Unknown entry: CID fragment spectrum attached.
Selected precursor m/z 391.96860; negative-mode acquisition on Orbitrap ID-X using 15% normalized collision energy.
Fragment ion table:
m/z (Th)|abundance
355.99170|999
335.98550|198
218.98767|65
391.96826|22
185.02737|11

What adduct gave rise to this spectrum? [M+Cl]-. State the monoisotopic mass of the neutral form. 357.0005. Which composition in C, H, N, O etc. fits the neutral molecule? C12H14Cl2FNO4S. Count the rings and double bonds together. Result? 5. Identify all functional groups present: amide; sulfone; alcohol; benzene ring. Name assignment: Florfenicol. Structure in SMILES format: CS(=O)(=O)c1ccc(C(O)C(CF)NC(=O)C(Cl)Cl)cc1.
